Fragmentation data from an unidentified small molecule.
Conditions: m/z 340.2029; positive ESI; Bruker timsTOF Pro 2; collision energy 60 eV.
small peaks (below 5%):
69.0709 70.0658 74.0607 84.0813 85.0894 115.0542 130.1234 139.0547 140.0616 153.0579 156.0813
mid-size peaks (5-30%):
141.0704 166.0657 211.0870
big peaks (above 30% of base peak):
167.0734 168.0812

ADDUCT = [M+H]+
FORMULA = C20H25N3O2
GROUPS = urea, benzene ring, pyridine, morpholine
SMILES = CCC1(C)CN(C(=O)NCc2cccc(-c3ccccn3)c2)CCO1
NAME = 2-ethyl-2-methyl-N-{[3-(pyridin-2-yl)phenyl]methyl}morpholine-4-carboxamide
